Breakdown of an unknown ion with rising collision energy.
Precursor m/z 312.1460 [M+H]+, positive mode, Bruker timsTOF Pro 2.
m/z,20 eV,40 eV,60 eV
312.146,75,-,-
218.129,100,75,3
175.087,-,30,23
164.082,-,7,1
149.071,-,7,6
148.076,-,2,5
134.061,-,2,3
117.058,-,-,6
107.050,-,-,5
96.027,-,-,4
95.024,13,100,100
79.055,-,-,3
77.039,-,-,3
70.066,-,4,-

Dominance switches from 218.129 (C12H16N3O+) to 95.024 (C4H3N2O+) across the collision energy range.
Interpreted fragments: 218.129 C12H16N3O+; 175.087 C10H11N2O+; 95.024 C4H3N2O+
Which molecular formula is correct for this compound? C16H17N5O2
Resolved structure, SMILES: Cc1ccc2oc(N3CCN(C(=O)c4cn[nH]c4)CC3)nc2c1
